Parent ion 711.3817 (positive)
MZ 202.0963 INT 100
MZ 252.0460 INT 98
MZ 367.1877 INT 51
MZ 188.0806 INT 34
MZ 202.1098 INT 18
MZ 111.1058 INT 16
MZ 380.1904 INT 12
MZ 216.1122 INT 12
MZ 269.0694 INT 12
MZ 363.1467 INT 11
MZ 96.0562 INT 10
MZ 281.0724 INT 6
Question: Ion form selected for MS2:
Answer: [2M+Na]+
Question: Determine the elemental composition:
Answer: C17H24N6O2
Question: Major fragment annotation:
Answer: 216.1122 C12H14N3O+; 202.0963 C11H12N3O+; 188.0806 C8H11N3NaO+
Question: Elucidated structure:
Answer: CC(C)(C)n1nccc1NC(=O)NC1(c2ncccn2)CCOCC1
Question: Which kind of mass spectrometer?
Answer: Bruker timsTOF Pro 2
Question: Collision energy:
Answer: 60 eV
Question: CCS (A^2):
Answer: 269.4
